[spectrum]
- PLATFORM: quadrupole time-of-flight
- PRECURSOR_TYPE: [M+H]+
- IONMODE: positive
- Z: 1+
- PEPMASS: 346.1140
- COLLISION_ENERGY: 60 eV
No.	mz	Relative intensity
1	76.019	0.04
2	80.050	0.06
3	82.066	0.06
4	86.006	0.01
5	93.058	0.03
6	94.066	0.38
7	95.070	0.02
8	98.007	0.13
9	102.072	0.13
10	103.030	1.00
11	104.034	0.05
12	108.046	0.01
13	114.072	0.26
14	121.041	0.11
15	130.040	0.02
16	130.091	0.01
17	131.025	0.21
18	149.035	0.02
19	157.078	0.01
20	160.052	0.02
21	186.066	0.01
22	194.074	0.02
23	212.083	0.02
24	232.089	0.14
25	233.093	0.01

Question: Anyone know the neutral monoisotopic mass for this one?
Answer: 345.1060
Question: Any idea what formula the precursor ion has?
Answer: C16H17FN5OS+
Question: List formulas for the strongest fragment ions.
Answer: 232.089 C12H11FN3O+, 131.025 C7H3N2O+, 114.072 C6H9FN+
Question: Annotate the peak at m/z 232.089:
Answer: C12H11FN3O+
Question: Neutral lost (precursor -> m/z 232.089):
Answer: C4H6N2S
Question: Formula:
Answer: C16H16FN5OS
Question: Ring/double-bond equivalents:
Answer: 11
Question: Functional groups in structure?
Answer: amide, tertiary amine, nitrile, pyridine, pyrrolidine, thiazole
Question: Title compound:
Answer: 5-cyano-N-{[(2S,4S)-4-fluoro-1-[(1,3-thiazol-2-yl)methyl]pyrrolidin-2-yl]methyl}pyridine-2-carboxamide
Question: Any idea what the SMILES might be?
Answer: N#Cc1ccc(C(=O)NCC2CC(F)CN2Cc2nccs2)nc1
